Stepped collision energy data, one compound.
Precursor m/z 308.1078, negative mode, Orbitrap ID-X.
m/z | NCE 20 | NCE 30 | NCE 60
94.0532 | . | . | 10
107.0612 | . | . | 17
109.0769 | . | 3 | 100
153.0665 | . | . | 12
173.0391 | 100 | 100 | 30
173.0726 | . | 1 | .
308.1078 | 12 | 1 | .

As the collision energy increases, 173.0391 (C6H9N2O2S-) gives way to 109.0769 (C6H9N2-) as the dominant ion.
Question: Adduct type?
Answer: [M-H]-
Question: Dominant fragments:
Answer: 173.0391 C6H9N2O2S-; 109.0769 C6H9N2-; 107.0612 C6H7N2-; 94.0532 C5H6N2-
Question: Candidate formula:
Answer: C14H19N3O3S
Question: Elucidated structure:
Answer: O=S(=O)(Nc1cc(CC)ccc1O)c1c(C)nn(C)c1C
